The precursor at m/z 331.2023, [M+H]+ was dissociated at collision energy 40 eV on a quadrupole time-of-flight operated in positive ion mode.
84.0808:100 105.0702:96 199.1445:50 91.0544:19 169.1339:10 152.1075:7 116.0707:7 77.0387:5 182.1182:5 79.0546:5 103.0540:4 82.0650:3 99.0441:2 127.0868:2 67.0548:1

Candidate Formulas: C14H29F3N2OS (-0.7 ppm), C16H27FN2O4 (-1.4 ppm), C19H26N2O3 (+2.1 ppm), C18H31ClO3 (-3.5 ppm), C15H30F3O2P (+4.5 ppm); 25 CHNOPSFCl formulas within 10 ppm
Formula: C19H26N2O3
Rdbe: 8
Smiles: C1CC(NC(=O)C2(C)COC2)CCN1C(=O)CCc1ccccc1
